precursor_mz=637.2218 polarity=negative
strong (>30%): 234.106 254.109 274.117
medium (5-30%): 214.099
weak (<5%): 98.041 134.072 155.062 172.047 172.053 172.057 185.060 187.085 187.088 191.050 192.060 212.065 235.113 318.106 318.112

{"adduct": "[2M-H]-", "formula": "C13H16F3N3O3", "fragments": "274.117 C12H15F3N3O-; 214.099 C12H12N3O-", "rdbe": "6", "smiles": "CCCn1cc(C(=O)N2CCC(C(=O)O)(C(F)(F)F)C2)cn1", "instrument": "Bruker timsTOF Pro 2", "collision_energy": "40 eV", "ccs": "227.8"}
